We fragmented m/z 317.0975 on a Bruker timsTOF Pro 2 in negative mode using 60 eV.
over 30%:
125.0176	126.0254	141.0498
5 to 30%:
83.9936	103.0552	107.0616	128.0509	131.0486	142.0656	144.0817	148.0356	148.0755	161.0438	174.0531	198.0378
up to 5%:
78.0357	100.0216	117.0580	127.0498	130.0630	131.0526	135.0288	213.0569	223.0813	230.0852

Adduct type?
[M-H]-
Fragment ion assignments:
148.0755 C9H10NO-, 142.0656 C10H8N-, 141.0498 C6H9N2S-, 128.0509 C9H6N-, 126.0254 C5H6N2S-, 125.0176 C5H5N2S-, 117.0580 C8H7N-, 103.0552 C8H7-
Elemental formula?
C16H18N2O3S
Moieties:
carboxylic acid; amide; benzene ring; thiazole
Structure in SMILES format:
CC(C)(NC(=O)CCc1ccc(C(=O)O)cc1)c1nccs1
